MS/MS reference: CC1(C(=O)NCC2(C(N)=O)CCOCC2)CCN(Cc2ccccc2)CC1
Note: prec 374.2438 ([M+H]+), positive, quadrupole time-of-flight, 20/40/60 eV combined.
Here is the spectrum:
peak_mz <- c(374.245, 91.055, 216.139, 188.144, 96.081, 237.160, 153.103, 126.092)
intensity <- c(100, 61, 13, 8, 7, 5, 3, 2)
